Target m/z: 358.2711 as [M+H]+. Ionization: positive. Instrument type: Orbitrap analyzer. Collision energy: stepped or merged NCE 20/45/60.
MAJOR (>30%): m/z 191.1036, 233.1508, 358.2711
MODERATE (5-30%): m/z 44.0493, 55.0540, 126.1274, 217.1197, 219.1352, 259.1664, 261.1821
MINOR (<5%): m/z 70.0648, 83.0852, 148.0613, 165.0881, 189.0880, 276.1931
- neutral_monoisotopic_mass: 357.2641
- Identify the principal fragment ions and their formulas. 261.1821 C13H21N6+, 233.1508 C11H17N6+, 191.1036 C8H11N6+
- Give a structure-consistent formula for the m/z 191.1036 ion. C8H11N6+
- Which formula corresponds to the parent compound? C19H31N7
- Groups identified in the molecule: tertiary amine; aniline nitrogen; piperazine; pyrazole; pyrimidine
- Report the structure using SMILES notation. CC(C)Nc1nc(N2CCN(C3CCCCC3)CC2)nc2c1cnn2C
- Any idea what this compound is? 6-(4-CYCLOHEXYLPIPERAZIN-1-YL)-1-METHYL-N-(PROPAN-2-YL)-1H-PYRAZOLO[3,4-D]PYRIMIDIN-4-AMINE
